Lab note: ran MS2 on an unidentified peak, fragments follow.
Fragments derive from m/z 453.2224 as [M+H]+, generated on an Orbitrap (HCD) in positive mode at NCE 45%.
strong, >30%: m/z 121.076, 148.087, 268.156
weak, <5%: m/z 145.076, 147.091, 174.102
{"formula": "C24H26F2N6O", "smiles": "n1cc(C(C)NC(=O)CCc2ccc(F)c(F)c2)nc(N2CCN(c3ccccn3)CC2)c1"}
